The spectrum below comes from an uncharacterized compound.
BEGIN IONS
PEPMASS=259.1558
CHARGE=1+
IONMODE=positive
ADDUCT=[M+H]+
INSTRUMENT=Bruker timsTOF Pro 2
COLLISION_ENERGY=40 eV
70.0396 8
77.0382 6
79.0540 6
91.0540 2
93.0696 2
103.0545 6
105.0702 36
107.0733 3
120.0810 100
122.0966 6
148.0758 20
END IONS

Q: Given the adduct [M+H]+, what is the neutral mass? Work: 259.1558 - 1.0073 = 258.1485 Da.
Against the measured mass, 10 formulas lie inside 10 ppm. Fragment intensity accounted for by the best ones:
C6H20ClFN8 +0.7 ppm, 83%
C14H18N4O +1.8 ppm, 89%
C7H15FN10 +7.8 ppm, 86%
Coverage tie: C14H18N4O and C7H15FN10. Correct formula C14H18N4O, mass error +1.8 ppm, RDBE 8.
Explained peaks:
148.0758 C9H10NO+, loss of C5H9N3
120.0810 C8H10N+, loss of C6H9N3O
105.0702 C8H9+, loss of C6H10N4O
77.0382 C6H5+, loss of C8H14N4O; phenyl
70.0396 C2H4N3+, loss of C12H15NO
Structural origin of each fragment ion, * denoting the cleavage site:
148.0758 *C(=O)Nc1ccc(C)cc1C
120.0810 *Nc1ccc(C)cc1C
105.0702 *c1ccc(C)cc1C
70.0396 *n1cncn1
Annotated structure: N-(2,4-dimethylphenyl)-3-(1H-1,2,4-triazol-1-yl)butanamide (C14H18N4O), Cc1ccc(NC(=O)CC(C)n2cncn2)c(C)c1
